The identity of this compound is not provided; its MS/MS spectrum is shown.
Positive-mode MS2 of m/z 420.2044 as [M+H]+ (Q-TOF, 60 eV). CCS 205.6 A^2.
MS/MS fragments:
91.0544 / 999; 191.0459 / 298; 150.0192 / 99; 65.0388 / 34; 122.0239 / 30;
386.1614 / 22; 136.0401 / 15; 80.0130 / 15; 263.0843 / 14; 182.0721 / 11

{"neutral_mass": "419.1957", "fragments": "191.0459 C9H7N2O3+; 91.0544 C7H7+", "diagnostic_ions": "91.0544 = benzyl/tropylium", "formula": "C23H25N5O3", "smiles": "Cc1oc2ncn(C)c(=O)c2c1C(=O)Nc1cc(C(C)(C)C)nn1Cc1ccccc1"}
